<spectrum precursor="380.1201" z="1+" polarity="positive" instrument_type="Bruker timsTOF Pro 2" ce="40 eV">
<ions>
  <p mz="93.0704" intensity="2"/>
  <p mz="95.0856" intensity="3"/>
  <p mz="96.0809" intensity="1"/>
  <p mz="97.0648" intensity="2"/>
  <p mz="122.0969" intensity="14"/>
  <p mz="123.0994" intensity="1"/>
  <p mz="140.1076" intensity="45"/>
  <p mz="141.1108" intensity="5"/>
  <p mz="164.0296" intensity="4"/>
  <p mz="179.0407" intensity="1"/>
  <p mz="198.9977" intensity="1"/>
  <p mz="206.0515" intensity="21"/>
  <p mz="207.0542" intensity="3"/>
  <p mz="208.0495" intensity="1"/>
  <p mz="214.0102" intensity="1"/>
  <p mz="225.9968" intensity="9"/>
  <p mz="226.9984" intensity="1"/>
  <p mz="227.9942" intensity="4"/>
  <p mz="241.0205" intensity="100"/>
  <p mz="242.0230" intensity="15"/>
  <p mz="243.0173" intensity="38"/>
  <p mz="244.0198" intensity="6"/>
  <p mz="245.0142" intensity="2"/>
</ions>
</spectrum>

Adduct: [M+H]+
Formula: C18H22ClN3O2S
Smiles: COc1ccc(-c2csc(NC(=O)CCC3CCNCC3)n2)cc1Cl
